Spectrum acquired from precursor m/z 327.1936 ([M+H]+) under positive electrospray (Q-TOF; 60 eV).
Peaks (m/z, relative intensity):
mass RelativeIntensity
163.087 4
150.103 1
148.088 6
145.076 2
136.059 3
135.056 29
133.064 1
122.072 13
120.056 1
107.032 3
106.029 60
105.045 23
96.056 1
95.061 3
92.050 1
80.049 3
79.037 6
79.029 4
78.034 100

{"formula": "C17H22N6O", "smiles": "O=C(NCCCN1CCN(c2ncccn2)CC1)c1ccccn1"}
